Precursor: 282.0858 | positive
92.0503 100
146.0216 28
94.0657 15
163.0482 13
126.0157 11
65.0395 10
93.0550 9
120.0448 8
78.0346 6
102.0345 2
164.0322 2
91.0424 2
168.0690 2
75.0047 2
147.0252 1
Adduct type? [M+H]+. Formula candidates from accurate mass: C8H8FN9O2 (+0.1 ppm), C13H10F3N3O (+3.3 ppm), C8H16F4NO3P (-6.7 ppm), C8H11N9OS (-7.8 ppm), C12H12FN3O4 (-9.5 ppm); 32 CHNOPSFCl formulas within 10 ppm. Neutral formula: C13H10F3N3O. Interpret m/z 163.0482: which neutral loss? C7H5NO. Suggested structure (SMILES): Cc1ncccc1C(=O)Nc1cc(C(F)(F)F)ccn1. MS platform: Bruker timsTOF Pro 2. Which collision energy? 60 eV.
